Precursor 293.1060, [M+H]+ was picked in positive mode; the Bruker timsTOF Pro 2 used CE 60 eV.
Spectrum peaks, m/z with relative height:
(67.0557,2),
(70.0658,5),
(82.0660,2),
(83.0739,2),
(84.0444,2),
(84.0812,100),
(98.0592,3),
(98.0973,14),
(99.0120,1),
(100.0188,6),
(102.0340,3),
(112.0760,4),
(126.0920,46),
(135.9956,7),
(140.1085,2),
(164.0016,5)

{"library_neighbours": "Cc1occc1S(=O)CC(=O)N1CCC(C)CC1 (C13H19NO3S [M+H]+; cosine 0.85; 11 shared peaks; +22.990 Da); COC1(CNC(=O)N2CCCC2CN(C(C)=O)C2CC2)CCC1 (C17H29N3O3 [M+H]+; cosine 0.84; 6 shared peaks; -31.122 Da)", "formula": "C15H17ClN2O2", "diagnostic_ions": "84.0812 = tetrahydropyridinium (piperidine type)", "smiles": "CC1CCCN(C(=O)COc2ccc(C#N)c(Cl)c2)C1"}
